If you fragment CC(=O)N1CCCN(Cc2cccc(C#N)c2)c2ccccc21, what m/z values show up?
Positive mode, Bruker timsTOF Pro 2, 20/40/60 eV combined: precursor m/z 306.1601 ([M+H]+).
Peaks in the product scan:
below 5%: 93.058 145.076 173.108 263.141
5-30%: 106.065 116.050 132.070 133.076 236.119
above 30% of base peak: 119.061 130.065 147.092 148.100 190.110 264.150 306.161
CCS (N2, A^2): 166.4
